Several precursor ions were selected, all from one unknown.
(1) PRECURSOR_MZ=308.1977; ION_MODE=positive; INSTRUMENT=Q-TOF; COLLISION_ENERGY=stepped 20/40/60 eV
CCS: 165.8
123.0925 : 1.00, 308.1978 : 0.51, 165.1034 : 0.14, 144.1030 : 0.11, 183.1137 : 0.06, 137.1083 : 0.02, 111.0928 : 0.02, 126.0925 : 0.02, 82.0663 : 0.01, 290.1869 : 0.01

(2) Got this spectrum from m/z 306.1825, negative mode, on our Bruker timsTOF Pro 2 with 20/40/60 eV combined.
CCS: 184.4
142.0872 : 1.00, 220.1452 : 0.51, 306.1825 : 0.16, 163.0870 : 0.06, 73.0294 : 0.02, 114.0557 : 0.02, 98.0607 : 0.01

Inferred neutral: 307.1904 from 308.1977 as [M+H]+; 307.1898 from 306.1825 as [M-H]-
Formula	C16H25N3O3
Fragments	from the [M-H]- precursor, 220.1452 C12H18N3O-, 163.0870 C9H11N2O-, 142.0872 C7H12NO2-
Smiles	Cc1nn(C)c(C)c1CCC(=O)N(CC(C)C(=O)O)C1CC1
